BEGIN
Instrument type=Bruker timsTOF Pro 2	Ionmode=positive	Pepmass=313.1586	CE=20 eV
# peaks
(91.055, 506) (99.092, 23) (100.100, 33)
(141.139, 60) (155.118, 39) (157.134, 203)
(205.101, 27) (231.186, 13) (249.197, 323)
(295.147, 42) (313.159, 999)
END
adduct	[M+H]+
neutral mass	312.1508
candidate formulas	C15H24N2O3S (+1.8 ppm), C11H23F2N4O2P (-4.3 ppm), C17H25ClO3 (+6.7 ppm), C14H27Cl2FN2 (-7.1 ppm); 35 CHNOPSFCl formulas within 10 ppm
formula	C15H24N2O3S
fragments	295.147 C15H23N2O2S+, 157.134 C8H17N2O+, 155.118 C8H15N2O+, 141.139 C8H17N2+, 91.055 C7H7+
neutral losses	H2O (water) to 295.147
diagnostic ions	91.055 = benzyl/tropylium
smiles	CCC(O)CN1CCN(S(=O)(=O)Cc2ccccc2)CC1
